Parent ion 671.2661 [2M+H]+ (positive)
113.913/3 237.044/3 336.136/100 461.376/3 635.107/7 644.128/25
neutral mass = 335.1304
formula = C16H21N3O3S
instrument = Bruker timsTOF Pro 2
collision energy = 20 eV
ccs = 230.8
